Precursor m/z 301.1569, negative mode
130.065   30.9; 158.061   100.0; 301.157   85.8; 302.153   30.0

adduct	[M-H]-
candidate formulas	C9H24ClFN6O2 (+2.8 ppm), C8H24FN6O3P (+3.4 ppm), C17H22N2O3 (+3.8 ppm); 23 CHNOPSFCl formulas within 10 ppm
formula	C17H22N2O3
fragments	158.061 C10H8NO-; 130.065 C9H8N-
smiles	Cc1c(C(=O)NCC(C)(O)C(C)C)c2ccccc2[nH]c1=O
instrument	Bruker timsTOF Pro 2
collision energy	20/40/60 eV combined
ccs	194.0
